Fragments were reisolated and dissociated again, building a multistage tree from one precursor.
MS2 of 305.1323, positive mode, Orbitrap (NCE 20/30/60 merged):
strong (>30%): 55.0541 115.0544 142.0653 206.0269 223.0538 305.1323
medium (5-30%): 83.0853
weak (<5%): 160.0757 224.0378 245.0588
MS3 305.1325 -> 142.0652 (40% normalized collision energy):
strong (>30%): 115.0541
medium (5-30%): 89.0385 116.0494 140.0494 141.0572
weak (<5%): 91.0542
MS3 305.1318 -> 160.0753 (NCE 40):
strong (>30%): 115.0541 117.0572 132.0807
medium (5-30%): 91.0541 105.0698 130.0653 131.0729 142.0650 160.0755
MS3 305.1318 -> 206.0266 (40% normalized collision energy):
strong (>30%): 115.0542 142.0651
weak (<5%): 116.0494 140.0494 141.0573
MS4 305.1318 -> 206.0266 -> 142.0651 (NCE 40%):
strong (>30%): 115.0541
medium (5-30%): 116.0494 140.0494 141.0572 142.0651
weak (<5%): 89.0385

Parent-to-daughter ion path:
C16H21N2O2S+ -(C6H13NO2S)-> C10H8N+
C16H21N2O2S+ -(C6H13N)-> C10H8NO2S+ -(O2S)-> C10H8N+
Which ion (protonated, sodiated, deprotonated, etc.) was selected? [M+H]+. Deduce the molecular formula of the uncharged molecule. C16H20N2O2S. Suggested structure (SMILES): Cc1ccc2cccc(S(=O)(=O)NC(C)C3CCC3)c2n1.
